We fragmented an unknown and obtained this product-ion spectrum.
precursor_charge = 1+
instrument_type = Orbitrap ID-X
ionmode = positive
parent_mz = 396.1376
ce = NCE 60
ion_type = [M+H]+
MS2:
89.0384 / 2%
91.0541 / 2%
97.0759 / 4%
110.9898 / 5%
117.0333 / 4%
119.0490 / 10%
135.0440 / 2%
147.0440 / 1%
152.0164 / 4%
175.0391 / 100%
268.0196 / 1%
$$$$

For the [M+H]+ case the neutral comes to 396.1376 - 1.0073 = 395.1303 Da.
Mass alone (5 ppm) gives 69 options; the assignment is C21H21N3O3S, error -0.1 ppm, RDBE 13.
Explaining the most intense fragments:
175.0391 C10H7O3+, loss of C11H15N3S
152.0164 C7H6NOS+, loss of C14H16N2O2
119.0490 C8H7O+, loss of C13H15N3O2S
117.0333 C8H5O+, loss of C13H17N3O2S
97.0759 C5H9N2+, loss of C16H13NO3S
Annotation: COc1cccc2cc(C(=O)NCC(c3ccsc3)n3nc(C)cc3C)oc12, C21H21N3O3S
